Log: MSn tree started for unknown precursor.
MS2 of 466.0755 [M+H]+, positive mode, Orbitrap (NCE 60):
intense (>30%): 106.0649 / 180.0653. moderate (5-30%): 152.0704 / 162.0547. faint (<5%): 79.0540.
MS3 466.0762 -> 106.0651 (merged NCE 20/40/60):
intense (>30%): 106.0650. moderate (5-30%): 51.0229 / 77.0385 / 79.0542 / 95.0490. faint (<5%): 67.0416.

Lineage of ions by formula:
C23H21BrN3O3+ -(C16H13BrN2O3)-> C7H8N+
{"formula": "C23H20BrN3O3", "smiles": "O=C(NCc1ccc(NC(=O)c2cc3c([nH]c2=O)CCC3)cc1)c1ccc(Br)cc1"}
